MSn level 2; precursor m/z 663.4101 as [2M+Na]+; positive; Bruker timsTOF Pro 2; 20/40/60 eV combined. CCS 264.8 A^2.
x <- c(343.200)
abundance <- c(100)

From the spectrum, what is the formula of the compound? C18H28N2O3. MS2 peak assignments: 343.200 C18H28N2NaO3+.
